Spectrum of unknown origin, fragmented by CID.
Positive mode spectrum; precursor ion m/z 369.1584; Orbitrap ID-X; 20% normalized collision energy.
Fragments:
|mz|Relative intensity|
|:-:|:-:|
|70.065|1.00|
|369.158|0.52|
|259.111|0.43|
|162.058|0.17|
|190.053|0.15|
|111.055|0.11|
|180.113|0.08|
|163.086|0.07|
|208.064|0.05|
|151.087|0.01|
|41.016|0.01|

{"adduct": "[M+H]+", "neutral_mass": "368.1518", "formula": "C16H24N4O4S", "smiles": "Cc1ccc(OC2CCN(C(=O)C3CCN(S(C)(=O)=O)CC3)C2)nn1"}
